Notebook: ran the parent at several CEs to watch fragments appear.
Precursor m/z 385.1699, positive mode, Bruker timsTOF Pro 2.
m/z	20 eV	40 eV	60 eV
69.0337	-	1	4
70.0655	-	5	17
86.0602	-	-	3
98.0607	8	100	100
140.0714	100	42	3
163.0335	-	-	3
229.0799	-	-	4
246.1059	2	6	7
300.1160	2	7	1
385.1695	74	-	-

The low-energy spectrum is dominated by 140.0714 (C7H10NO2+), the high-energy spectrum by 98.0607 (C5H8NO+).
{"adduct": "[M+H]+", "fragments": "140.0714 C7H10NO2+; 98.0607 C5H8NO+; 70.0655 C4H8N+", "formula": "C20H24N4O2S", "smiles": "O=C1CCCN1CCC(=O)N1CCC(c2nc(-c3ccncc3)cs2)CC1"}
